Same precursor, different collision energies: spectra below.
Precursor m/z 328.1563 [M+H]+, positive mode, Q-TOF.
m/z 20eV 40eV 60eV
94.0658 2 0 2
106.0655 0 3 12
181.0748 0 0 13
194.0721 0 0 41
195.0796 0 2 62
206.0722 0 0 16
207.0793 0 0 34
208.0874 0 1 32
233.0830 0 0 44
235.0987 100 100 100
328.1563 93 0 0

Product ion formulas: 235.0987 C14H11N4+, 233.0830 C14H9N4+, 208.0874 C13H10N3+, 207.0793 C13H9N3+, 206.0722 C13H8N3+, 195.0796 C12H9N3+, 194.0721 C12H8N3+, 181.0748 C12H9N2+
Candidate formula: C20H17N5
Candidate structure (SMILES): Cc1cc(NCCc2ccccn2)n2c(nc3ccccc32)c1C#N
